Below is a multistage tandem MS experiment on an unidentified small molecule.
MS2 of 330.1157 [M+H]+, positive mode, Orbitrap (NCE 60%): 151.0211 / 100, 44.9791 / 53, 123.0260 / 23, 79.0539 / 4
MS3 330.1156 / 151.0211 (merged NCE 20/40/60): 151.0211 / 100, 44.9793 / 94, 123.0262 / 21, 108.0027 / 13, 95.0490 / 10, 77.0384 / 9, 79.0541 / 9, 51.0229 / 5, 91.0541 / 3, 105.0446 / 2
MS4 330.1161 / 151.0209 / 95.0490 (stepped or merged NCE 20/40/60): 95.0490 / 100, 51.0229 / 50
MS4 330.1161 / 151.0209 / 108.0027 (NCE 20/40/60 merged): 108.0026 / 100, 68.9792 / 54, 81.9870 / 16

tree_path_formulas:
C18H20NO3S+, minus C10H13NO2 gives C8H7OS+, minus C2S gives C6H7O+
C18H20NO3S+, minus C10H13NO2 gives C8H7OS+, minus C2H3O gives C6H4S+
Question: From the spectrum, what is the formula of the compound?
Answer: C18H19NO3S
Question: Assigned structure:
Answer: CCC1(C)Oc2ccc(NC(=O)c3ccccc3SC)cc2O1
Question: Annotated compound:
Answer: N-(2-ethyl-2-methyl-1,3-benzodioxol-5-yl)-2-(methylsulfanyl)benzamide
